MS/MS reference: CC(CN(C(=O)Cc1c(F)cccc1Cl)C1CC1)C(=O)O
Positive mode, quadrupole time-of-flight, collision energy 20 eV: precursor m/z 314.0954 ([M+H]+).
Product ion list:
-----
296.0854 <1000>
144.1024 <524>
126.0919 <420>
240.0598 <374>
143.0064 <329>
70.0657 <88>
314.0960 <47>
210.0489 <35>
268.0911 <30>
98.0970 <20>
-----
Collision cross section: 164.3
